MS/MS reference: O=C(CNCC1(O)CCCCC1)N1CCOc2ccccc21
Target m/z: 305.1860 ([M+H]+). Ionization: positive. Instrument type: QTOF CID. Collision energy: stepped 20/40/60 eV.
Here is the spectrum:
67.055 (73), 93.070 (124), 95.086 (452), 124.113 (855), 136.076 (329), 148.076 (61), 193.098 (165), 287.176 (999), 305.186 (186)
Collision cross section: 177.7
